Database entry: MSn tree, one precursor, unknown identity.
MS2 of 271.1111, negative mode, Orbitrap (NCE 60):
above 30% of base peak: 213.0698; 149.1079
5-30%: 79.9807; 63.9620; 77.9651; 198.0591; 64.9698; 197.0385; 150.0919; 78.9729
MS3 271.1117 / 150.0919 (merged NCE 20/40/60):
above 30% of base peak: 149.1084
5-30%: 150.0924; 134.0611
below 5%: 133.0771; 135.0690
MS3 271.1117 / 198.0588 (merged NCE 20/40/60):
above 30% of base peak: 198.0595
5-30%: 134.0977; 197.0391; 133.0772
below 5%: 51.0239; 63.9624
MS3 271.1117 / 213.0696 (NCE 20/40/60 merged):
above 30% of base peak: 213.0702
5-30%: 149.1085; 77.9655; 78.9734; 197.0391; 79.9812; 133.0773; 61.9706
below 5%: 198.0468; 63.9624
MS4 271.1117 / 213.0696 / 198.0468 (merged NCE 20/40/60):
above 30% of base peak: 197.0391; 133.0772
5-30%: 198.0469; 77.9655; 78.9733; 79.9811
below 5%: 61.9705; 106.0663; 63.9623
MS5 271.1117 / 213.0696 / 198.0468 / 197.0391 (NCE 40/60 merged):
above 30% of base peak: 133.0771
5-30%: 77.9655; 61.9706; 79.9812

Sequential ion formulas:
C12H19N2O3S-, minus C3H7NO gives C9H12NO2S-
C12H19N2O3S-, minus C3H6O gives C9H13N2O2S-, minus CH3 gives C8H10N2O2S-, minus H gives C8H9N2O2S-
Question: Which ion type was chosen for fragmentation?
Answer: [M-H]-
Question: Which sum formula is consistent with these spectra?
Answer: C12H20N2O3S
Question: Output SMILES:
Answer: CC(O)CNS(=O)(=O)c1ccc(C(C)(C)C)nc1
